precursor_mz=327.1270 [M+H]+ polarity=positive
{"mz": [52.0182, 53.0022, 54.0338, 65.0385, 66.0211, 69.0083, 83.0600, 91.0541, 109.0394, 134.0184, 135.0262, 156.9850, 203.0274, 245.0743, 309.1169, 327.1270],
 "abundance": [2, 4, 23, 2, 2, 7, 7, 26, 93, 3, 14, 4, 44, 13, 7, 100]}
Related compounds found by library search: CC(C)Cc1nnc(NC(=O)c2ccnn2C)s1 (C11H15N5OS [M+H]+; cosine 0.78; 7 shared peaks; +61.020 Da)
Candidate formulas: C17H18N4OS (-1.3 ppm), C14H16F2N4O3 (+2.1 ppm), C18H24Cl2O (-2.1 ppm), C11H20ClF5N2O (+4.0 ppm); 26 CHNOPSFCl formulas within 5 ppm
Deduce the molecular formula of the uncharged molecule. C17H18N4OS
SMILES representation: CC(C)c1ccc(-c2csc(NC(=O)c3ccnn3C)n2)cc1
Instrument: Orbitrap ID-X, MSn scans merged into one pseudo-MS2
CE: merged NCE 20/40/45/60
